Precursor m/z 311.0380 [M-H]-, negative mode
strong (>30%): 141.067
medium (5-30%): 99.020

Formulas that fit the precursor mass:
C12H13ClN4O2S (+1.6 ppm), C8H3F3N10O (+3.0 ppm), C15H15ClFO2P (-9.4 ppm); 82 CHNOPSFCl formulas within 10 ppm
Molecular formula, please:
C12H13ClN4O2S
Predicted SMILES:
CC(C)OCC(=O)Nc1nc(-c2ncccc2Cl)ns1
Which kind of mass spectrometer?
Bruker timsTOF Pro 2
CE:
40 eV
CCS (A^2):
174.2
